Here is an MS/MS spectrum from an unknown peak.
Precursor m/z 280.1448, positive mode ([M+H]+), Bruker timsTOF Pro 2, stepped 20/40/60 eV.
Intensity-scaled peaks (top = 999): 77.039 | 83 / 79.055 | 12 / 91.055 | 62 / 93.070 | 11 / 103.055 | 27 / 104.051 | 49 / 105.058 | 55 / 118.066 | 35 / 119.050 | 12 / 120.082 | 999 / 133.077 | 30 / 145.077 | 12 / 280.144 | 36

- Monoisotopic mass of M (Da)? 279.1372
- How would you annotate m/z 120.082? C8H10N+
- Mass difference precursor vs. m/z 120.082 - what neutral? C9H8N2O
- Substructure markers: 77.039 = phenyl
- Which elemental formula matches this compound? C17H17N3O
- Moieties: aniline nitrogen; benzene ring
- SMILES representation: Cc1ccc(-c2nnc(CN(C)c3ccccc3)o2)cc1
